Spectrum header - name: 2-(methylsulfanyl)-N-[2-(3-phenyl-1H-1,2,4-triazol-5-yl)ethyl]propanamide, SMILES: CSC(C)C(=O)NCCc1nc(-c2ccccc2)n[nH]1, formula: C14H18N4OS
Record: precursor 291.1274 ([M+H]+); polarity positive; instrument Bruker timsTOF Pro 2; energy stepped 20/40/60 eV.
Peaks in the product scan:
(75.027, 13)  (104.050, 9)  (119.061, 5)  (160.088, 17)  (172.088, 100)  (189.114, 75)  (199.099, 10)  (273.118, 13)  (291.128, 79)
